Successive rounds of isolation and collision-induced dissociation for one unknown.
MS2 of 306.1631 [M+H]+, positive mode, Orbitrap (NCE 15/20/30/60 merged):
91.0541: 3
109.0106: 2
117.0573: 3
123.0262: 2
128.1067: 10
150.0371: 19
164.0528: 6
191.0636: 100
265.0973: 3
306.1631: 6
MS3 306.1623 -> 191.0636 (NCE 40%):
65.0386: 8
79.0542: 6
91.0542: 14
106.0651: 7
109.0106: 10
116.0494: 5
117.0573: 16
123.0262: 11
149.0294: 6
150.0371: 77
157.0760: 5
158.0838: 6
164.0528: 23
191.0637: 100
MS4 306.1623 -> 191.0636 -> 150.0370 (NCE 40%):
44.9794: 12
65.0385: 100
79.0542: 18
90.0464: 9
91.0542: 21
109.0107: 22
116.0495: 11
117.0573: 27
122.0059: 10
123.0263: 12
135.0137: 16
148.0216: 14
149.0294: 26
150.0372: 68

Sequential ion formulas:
C16H24N3OS+ -(C6H13NO)-> C10H11N2S+ -(C2H3N)-> C8H8NS+
- Neutral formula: C16H23N3OS
- What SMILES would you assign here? Cc1nc(C)c2c(C)c(CNCC3CCCCO3)sc2n1
